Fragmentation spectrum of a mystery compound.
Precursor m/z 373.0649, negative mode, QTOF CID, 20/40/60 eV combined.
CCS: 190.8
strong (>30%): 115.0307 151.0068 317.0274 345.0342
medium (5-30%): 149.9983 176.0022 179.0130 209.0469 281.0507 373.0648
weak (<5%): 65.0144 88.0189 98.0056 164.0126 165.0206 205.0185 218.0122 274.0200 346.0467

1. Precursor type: [M-H]-
2. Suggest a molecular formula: C16H15ClN6OS
3. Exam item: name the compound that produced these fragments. 2-chloro-N-[1-(4-methyl-1,3-thiazol-2-yl)cyclobutyl]-4-(1H-1,2,3,4-tetrazol-1-yl)benzamide
4. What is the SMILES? Cc1csc(C2(NC(=O)c3ccc(-n4cnnn4)cc3Cl)CCC2)n1
